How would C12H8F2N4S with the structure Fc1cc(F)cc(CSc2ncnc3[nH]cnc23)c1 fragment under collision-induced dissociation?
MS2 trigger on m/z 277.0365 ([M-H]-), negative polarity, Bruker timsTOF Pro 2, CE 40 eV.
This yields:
117.0201 | 109; 122.9895 | 72; 150.0004 | 999; 243.0488 | 71
Ion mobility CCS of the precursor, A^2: 167.2
